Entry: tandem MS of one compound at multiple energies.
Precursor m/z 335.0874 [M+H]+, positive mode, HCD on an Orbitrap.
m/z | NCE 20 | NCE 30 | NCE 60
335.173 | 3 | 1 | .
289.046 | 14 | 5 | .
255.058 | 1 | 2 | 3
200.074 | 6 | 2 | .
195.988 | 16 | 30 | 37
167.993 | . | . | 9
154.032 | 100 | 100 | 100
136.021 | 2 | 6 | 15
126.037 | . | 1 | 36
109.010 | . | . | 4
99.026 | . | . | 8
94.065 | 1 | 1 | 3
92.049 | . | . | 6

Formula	C16H18N2O2S2
Smiles	c1cccc(NC(=S)Nc2sc(C)c(C)c2C(=O)OCC)c1
